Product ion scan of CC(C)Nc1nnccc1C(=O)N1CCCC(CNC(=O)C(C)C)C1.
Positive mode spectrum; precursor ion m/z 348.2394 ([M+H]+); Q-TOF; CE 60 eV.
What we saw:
84.0817 15 C5H10N+
96.0564 33 C4H6N3+
96.0813 28 C6H10N+
98.0973 52 C6H12N+
115.1234 15 C6H15N2+
122.0354 60 C5H4N3O+
124.0512 100 C5H6N3O+
146.0718 11 C8H8N3+
Ion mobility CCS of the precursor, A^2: 180.4
